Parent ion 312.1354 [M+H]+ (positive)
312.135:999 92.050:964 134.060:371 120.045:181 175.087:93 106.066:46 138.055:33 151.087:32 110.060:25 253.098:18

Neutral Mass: 311.1270
Candidate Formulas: C17H17N3O3 (+3.6 ppm), C12H23FNO5P (-5.3 ppm), C17H20ClF2N (+9.3 ppm); 34 CHNOPSFCl formulas within 10 ppm
Formula: C17H17N3O3
Fragments: 175.087 C10H11N2O+; 151.087 C8H11N2O+; 134.060 C8H8NO+; 120.045 C7H6NO+; 106.066 C7H8N+; 92.050 C6H6N+
Smiles: n1c(C)cccc1C(=O)N1CC(C(=O)NC)Oc2ccccc21
Name: N-methyl-4-(6-methylpyridine-2-carbonyl)-3,4-dihydro-2H-1,4-benzoxazine-2-carboxamide
Instrument: Bruker timsTOF Pro 2
Collision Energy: 20/40/60 eV combined
Ccs: 165.4
